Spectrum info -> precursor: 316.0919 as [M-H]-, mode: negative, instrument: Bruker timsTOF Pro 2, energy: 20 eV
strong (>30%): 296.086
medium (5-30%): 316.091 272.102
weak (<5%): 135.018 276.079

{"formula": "C13H14F3N3O3", "fragments": "296.086 C13H12F2N3O3-; 272.102 C12H13F3N3O-", "name": "rac-(3aR,6aS)-1-[4-(trifluoromethyl)-1H-pyrazole-5-carbonyl]-octahydrocyclopenta[b]pyrrole-3a-carboxylic acid", "smiles": "O=C(c1[nH]ncc1C(F)(F)F)N1CCC2(C(=O)O)CCCC12"}
